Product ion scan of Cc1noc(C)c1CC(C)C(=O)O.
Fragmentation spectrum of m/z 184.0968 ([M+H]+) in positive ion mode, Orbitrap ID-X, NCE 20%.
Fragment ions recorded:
Major: m/z 184.097
Moderate: m/z 43.018 86.060 97.064 110.060 124.075 138.091 142.086
Minor: m/z 96.080 100.075
